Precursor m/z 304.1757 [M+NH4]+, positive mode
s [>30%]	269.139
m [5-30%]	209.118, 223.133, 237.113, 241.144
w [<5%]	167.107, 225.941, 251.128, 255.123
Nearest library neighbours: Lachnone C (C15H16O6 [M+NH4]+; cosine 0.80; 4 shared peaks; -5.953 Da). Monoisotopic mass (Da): 286.1416. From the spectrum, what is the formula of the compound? C14H22O6. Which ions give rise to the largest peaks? 269.139 C14H21O5+; 255.123 C13H19O5+; 241.144 C13H21O4+; 237.113 C13H17O4+; 223.133 C13H19O3+; 209.118 C12H17O3+. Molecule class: Fatty alcohols. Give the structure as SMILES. O(C)C(=O)C(C)(CC)C(=O)CC1C(=O)OC(C)(O)C1C. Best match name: methyl 2-ethyl-4-[(3R,4R,5S)-5-hydroxy-4,5-dimethyl-2-oxooxolan-3-yl]-2-methyl-3-oxobutanoate. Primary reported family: Pleosporaceae. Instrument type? Orbitrap ID-X. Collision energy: NCE 15.
